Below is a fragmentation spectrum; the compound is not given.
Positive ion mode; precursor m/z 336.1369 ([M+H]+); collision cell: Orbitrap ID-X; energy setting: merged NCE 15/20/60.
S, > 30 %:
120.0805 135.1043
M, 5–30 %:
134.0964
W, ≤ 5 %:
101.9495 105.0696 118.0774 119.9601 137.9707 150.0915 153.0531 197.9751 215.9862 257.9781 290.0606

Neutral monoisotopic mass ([M+H]+): 336.1369 - 1.0073 = 335.1296 Da
Neutral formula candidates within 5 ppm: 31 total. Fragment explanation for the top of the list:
C14H23FNO5P -0.5 ppm, 94%
C13H19F2N3O5 +1.0 ppm, 93%
C16H21N3O3S -2.2 ppm, 94%
C17H22NO4P +2.9 ppm, 93%
C9H21N9OS2 -4.3 ppm, 93%
No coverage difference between C16H21N3O3S and C14H23FNO5P was observed; formula = C16H21N3O3S (-2.2 ppm, RDBE 8).
Fragment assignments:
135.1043 C9H13N+, loss of C7H9N2O3S
134.0964 C9H12N+, loss of C7H10N2O3S
120.0805 C8H10N+, loss of C8H12N2O3S
118.0774 C9H10+, loss of C7H12N3O3S
Candidate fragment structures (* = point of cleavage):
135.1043 *N(C)c1cccc(C)c1C
134.0964 *N(C)c1cccc(C)c1C
Annotation: CNC(=O)c1cc(S(=O)(=O)N(C)c2cccc(C)c2C)cn1C, C16H21N3O3S
